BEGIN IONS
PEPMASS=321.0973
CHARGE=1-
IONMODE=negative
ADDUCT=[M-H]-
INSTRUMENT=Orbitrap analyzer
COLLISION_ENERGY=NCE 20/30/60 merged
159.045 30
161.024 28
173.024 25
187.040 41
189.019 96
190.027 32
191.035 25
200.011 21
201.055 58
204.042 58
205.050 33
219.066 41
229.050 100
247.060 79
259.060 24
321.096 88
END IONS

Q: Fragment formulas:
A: 247.060 C13H11O5-, 229.050 C13H9O4-, 204.042 C11H8O4-, 201.055 C12H9O3-, 189.019 C10H5O4-
Q: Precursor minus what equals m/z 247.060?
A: C3H6O2
Q: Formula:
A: C16H18O7
Q: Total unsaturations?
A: 8
Q: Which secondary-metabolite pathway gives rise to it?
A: Polyketides / Naphthalenes
Q: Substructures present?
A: ketone; phenol; alcohol; benzene ring
Q: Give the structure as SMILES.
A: CC1OC(CCO)CC2(O)C(=O)c3cccc(O)c3C(=O)C12O
